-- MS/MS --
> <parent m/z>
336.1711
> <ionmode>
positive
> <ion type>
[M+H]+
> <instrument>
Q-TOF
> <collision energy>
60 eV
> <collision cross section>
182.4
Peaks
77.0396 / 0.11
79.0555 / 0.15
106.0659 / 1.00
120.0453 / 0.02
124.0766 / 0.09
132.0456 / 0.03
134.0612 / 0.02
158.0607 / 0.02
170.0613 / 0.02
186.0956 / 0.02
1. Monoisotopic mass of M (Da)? 335.1634
2. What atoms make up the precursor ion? C20H22N3O2+
3. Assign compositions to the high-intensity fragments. 106.0659 C7H8N+; 77.0396 C6H5+
4. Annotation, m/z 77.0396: C6H5+
5. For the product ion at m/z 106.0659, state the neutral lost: C13H14N2O2
6. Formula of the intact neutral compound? C20H21N3O2
7. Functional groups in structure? amide; benzene ring; pyridine; piperidine
8. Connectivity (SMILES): CCc1ccnc(C(=O)N2CCCCC2c2nc3ccccc3o2)c1
